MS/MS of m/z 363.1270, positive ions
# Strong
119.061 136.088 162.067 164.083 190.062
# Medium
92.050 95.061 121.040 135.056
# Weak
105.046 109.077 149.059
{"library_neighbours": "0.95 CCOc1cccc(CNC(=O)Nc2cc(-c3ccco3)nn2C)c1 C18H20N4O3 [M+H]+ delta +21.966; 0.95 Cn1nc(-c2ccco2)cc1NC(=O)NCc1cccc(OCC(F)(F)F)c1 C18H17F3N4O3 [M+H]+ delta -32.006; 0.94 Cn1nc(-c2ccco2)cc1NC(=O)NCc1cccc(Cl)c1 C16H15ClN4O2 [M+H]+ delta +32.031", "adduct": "[M+H]+", "formula": "C17H16F2N4O3", "groups": "urea, benzene ring, furan, pyrazole", "smiles": "C(NC(=O)Nc1cc(-c2ccco2)nn1C)c1cccc(OC(F)F)c1", "instrument": "Bruker timsTOF Pro 2", "collision_energy": "40 eV", "ccs": "181.6"}
